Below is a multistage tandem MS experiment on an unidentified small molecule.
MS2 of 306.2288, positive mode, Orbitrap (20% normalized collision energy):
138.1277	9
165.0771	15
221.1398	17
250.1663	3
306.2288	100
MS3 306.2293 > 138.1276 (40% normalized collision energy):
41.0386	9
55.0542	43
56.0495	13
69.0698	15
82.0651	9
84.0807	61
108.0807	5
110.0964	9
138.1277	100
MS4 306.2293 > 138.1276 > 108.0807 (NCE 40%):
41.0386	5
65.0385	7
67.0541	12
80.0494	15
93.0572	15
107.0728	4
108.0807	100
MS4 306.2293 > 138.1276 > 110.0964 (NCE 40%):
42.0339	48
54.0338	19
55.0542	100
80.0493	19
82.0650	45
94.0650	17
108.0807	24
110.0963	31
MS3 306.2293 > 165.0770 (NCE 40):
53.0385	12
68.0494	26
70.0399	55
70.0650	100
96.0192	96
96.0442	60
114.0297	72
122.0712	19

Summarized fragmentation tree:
C16H28N5O+ -(C7H12N4O)-> C9H16N+ -(C2H6)-> C7H10N+
C16H28N5O+ -(C7H12N4O)-> C9H16N+ -(C2H4)-> C7H12N+
C16H28N5O+ -(C9H19N)-> C7H9N4O+
Adduct: [M+H]+
Formula: C16H27N5O
Smiles: CC(C)(C)n1cnc(C(=O)NC2CC(N3CCCCC3)C2)n1
